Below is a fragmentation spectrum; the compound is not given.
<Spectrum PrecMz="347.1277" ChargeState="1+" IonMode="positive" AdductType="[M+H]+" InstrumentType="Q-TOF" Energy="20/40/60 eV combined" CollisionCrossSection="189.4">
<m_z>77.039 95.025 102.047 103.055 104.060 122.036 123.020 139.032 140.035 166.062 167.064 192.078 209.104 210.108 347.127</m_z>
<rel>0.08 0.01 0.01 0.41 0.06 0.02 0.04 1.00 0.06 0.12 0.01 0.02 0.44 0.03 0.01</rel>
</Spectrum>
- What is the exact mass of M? 346.1197
- Any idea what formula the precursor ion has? C17H20ClN4O2+
- Give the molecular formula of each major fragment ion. 166.062 C7H8N3O2+, 139.032 C8H8Cl+, 123.020 C5H3N2O2+, 103.055 C8H7+, 77.039 C6H5+
- m/z 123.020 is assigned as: C5H3N2O2+
- Product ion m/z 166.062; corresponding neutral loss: C10H12ClN
- Diagnostic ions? 77.039 = phenyl
- Which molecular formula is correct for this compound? C17H19ClN4O2
- RDBE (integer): 10
- Which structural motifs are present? amide, tertiary amine, benzene ring, piperazine, aryl chloride
- What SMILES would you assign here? c1cc(Cl)ccc1C(C)N1CCN(C(=O)c2ccc(=O)[nH]n2)CC1
